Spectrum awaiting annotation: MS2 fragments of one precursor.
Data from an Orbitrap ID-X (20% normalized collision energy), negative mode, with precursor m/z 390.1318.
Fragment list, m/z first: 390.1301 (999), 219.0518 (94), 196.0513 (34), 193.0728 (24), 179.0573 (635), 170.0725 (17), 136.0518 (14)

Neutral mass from [M-H]-: 390.1318 + 1.0073 = 391.1391 Da.
We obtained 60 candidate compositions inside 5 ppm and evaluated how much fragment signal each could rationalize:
C19H17N7O3 -0.5 ppm, 100%
C19H25N3O2S2 +0.7 ppm, 100%
C11H21N9O5S +1.1 ppm, 100%
C16H18FN7O4 -3.5 ppm, 100%
Coverage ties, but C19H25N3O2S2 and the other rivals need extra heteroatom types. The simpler C19H17N7O3 is right (-0.5 ppm; RDBE 15).
Which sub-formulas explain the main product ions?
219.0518 C9H7N4O3-, loss of C10H9N3
196.0513 C11H6N3O-, loss of C8H10N4O2
179.0573 C7H7N4O2-, loss of C12H9N3O
Product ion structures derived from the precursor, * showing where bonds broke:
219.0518 *C(=O)Cn1cnc2c1c(=O)n(C)c(=O)n2C
196.0513 *C(=O)Nc1ccc(-c2ccccc2)nn1
179.0573 *n1cnc2c1c(=O)n(C)c(=O)n2C
Compound: Cn1c(=O)c2c(ncn2CC(=O)Nc2ccc(-c3ccccc3)nn2)n(C)c1=O; Formula: C19H17N7O3
